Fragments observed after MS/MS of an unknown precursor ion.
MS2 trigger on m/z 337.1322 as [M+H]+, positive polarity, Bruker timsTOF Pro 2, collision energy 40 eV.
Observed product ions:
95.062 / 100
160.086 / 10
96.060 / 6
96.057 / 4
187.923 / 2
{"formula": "C15H20N4O3S", "smiles": "COc1ccc(S(=O)(=O)N2CC(NCc3cnn(C)c3)C2)cc1"}
